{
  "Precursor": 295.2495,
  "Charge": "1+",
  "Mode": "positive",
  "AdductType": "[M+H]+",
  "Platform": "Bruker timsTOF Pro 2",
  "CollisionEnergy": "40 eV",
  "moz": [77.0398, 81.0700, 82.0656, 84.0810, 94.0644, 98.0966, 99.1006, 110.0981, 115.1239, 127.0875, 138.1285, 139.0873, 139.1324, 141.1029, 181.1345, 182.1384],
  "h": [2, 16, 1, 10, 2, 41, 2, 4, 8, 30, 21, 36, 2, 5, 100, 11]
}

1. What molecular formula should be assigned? C16H30N4O
2. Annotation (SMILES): NC1CCCCC1NC(=O)NC1CCN(CC2CC2)CC1
